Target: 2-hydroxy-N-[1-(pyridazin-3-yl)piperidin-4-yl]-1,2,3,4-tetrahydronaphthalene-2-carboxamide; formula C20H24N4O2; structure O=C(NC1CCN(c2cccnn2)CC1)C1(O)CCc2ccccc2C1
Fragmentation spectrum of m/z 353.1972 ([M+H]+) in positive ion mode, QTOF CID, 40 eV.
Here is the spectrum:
>30% | 108.0561 162.1030 205.1088
5-30% | 129.0704 134.0717 147.0808 157.0652 179.1296
<5% | 81.0455 131.0862 160.0874 353.1985
